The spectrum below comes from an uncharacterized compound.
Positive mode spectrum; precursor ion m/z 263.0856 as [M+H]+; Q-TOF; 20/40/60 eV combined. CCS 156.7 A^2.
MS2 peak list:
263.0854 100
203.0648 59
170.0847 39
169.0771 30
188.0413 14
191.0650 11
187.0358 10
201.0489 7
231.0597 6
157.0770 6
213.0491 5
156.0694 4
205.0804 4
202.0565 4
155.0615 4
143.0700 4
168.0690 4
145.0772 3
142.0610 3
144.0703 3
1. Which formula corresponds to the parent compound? C13H14N2O2S
2. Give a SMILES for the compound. COCC(=O)Nc1cccnc1-c1csc(C)c1
